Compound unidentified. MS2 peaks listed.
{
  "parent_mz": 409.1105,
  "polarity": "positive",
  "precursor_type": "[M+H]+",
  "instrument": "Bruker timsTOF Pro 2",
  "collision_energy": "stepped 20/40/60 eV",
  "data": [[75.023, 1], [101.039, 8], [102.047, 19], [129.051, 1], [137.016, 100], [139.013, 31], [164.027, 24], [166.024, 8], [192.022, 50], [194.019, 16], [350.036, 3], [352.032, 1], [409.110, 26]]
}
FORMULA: C18H21ClN4O3S
SMILES: CCN(C)S(=O)(=O)c1c(C)nn(Cc2coc(-c3ccc(Cl)cc3)n2)c1C
